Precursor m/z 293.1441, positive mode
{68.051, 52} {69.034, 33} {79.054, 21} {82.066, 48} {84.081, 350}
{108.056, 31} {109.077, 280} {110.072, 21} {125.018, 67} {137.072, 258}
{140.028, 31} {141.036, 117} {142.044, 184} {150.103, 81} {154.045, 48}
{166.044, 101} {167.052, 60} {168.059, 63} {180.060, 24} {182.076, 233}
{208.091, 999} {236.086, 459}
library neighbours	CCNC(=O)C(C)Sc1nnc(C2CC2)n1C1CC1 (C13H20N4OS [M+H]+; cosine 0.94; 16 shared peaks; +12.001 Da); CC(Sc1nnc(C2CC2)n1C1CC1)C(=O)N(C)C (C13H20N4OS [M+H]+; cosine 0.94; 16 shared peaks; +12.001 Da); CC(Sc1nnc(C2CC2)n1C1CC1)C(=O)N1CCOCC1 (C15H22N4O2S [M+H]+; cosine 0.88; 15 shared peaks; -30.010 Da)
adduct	[M+H]+
candidate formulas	C12H25N2O2PS (-2.1 ppm), C13H25ClN2OS (-2.7 ppm), C8H19F3N4O4 (+3.4 ppm), C14H20N4OS (+3.6 ppm); 24 CHNOPSFCl formulas within 10 ppm
formula	C14H20N4OS
smiles	CC(Sc1nnc(C2CC2)n1C1CC1)C(=O)NC1CC1
instrument	Bruker timsTOF Pro 2
collision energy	40 eV
ccs	170.0
